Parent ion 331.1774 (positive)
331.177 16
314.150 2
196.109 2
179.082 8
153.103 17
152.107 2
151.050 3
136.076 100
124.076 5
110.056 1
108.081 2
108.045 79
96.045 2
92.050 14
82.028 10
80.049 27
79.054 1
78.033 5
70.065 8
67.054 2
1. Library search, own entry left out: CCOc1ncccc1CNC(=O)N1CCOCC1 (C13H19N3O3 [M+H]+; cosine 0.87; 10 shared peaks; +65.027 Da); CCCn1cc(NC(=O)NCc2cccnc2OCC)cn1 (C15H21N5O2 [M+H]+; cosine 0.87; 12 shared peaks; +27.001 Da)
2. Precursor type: [M+H]+
3. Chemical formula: C17H22N4O3
4. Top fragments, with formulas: 179.082 C9H11N2O2+, 153.103 C8H13N2O+, 136.076 C8H10NO+, 108.045 C6H6NO+, 92.050 C6H6N+, 82.028 C4H4NO+, 80.049 C5H6N+, 70.065 C4H8N+
5. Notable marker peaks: 70.065 = pyrrolinium (proline/pyrrolidine immonium)
6. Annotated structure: CCOc1ncccc1CNC(=O)N1CCCC1c1cc(C)no1
7. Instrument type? Bruker timsTOF Pro 2
8. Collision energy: 20/40/60 eV combined
9. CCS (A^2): 171.2
